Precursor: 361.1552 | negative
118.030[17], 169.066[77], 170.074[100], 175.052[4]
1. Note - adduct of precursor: [M-H]-
2. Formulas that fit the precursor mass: C19H26ClF3O (+0.1 ppm), C17H23ClN6O (+0.8 ppm), C22H22N2O3 (-1.6 ppm), C20H19FN6 (-8.4 ppm), C17H22N4O5 (+9.5 ppm); 76 CHNOPSFCl formulas within 10 ppm
3. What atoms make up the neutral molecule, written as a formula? C22H22N2O3
4. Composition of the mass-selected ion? C22H21N2O3-
5. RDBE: 13
6. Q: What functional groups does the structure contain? amide; methoxy; benzene ring
7. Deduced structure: CNC(=O)c1ccc(NC(=O)C(C)c2ccc3cc(OC)ccc3c2)cc1
8. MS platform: Bruker timsTOF Pro 2
9. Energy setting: 40 eV
10. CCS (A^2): 214.7
